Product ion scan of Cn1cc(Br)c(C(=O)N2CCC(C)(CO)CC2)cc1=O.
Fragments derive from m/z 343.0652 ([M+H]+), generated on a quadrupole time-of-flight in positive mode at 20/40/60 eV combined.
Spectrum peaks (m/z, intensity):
155.945;3[C5H3BrN+] 157.961;8[C5H5BrN+] 185.956;14[C6H5BrNO+] 187.971;19[C6H7BrNO+] 213.950;33[C7H5BrNO2+] 215.961;3 325.055;4[C14H18BrN2O2+] 343.066;100[C14H20BrN2O3+]
